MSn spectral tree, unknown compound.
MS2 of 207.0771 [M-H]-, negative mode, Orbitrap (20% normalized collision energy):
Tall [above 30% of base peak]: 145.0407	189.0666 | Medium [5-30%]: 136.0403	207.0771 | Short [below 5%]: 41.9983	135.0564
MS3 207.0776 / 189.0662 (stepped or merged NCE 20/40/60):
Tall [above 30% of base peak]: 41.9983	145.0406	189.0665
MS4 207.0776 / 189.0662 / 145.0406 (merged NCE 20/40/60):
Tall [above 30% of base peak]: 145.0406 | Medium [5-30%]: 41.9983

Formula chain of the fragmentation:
C10H11N2O3-, minus H2O gives C10H9N2O2-, minus C2H4O gives C8H5N2O-
Q: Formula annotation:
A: C10H12N2O3
Q: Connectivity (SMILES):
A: CC(NC(=O)c1ccccc1N)C(=O)O
Q: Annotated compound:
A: Anthraniloylalanin
